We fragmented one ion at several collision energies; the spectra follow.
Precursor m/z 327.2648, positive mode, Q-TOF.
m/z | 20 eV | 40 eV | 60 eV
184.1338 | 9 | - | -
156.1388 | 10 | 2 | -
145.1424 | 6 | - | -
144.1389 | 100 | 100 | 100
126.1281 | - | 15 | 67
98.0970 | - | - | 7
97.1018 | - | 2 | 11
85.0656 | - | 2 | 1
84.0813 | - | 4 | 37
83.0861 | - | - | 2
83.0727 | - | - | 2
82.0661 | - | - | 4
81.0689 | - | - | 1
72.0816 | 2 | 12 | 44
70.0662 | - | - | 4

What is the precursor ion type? [M+H]+
Formula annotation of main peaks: 156.1388 C9H18NO+, 144.1389 C8H18NO+, 126.1281 C8H16N+, 97.1018 C7H13+, 84.0813 C5H10N+, 72.0816 C4H10N+
Molecular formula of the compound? C18H34N2O3
Proposed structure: CCC1(CO)CCN(C(=O)C(NC(=O)CC(C)C)C(C)C)CC1
